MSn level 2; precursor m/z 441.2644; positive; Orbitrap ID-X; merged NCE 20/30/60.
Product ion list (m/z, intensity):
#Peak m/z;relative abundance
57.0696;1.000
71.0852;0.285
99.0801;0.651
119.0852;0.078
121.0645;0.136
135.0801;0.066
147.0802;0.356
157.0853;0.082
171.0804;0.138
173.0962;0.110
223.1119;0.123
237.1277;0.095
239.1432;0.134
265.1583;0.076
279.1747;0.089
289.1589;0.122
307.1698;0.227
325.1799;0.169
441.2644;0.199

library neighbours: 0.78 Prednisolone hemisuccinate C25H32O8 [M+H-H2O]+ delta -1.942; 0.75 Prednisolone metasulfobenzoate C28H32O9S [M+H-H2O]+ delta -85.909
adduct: [M+H-H2O]+
candidate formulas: C20H44ClN2O5P (+0.1 ppm), C20H44ClFN4S2 (-0.7 ppm), C27H38O6 (+1.9 ppm), C17H36F2N6O6 (+2.7 ppm), C23H42F4S2 (+2.8 ppm); 53 CHNOPSFCl formulas within 5 ppm
formula: C27H38O6
fragments: 147.0802 C10H11O+; 99.0801 C6H11O+; 57.0696 C4H9+
diagnostic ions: 57.0696 = butyl cation
groups: ester, ketone, alcohol, steroid-type tetracycle
name: prednisolone tebutate
smiles: CC(C)(C)CC(=O)OCC(=O)C1(O)CCC2C3CCC4=CC(=O)C=CC4(C)C3C(O)CC21C
